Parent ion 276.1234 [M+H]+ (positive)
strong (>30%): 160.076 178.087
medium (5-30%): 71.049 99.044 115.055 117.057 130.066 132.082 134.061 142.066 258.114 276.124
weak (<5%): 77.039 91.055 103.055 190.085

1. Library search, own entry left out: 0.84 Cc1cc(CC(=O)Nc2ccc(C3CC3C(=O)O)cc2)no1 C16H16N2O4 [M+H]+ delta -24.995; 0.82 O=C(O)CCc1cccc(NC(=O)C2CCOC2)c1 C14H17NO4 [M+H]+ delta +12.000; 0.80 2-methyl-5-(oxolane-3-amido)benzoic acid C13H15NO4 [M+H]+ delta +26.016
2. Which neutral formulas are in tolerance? C15H17NO4 (+1.3 ppm), C10H20F3NO2S (-2.0 ppm), C8H14F5N5 (-3.0 ppm), C10H18ClN5O2 (+4.4 ppm); 17 CHNOPSFCl formulas within 10 ppm
3. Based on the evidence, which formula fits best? C15H17NO4
4. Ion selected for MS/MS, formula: C15H18NO4+
5. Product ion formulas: 178.087 C10H12NO2+; 160.076 C10H10NO+; 132.082 C9H10N+
6. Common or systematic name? rac-(1R,2R)-2-[4-(oxolane-3-amido)phenyl]cyclopropane-1-carboxylic acid
7. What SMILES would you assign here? C1C(C(=O)O)C1c1ccc(NC(=O)C2CCOC2)cc1
8. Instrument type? Bruker timsTOF Pro 2
9. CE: 20/40/60 eV combined
10. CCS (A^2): 172.1
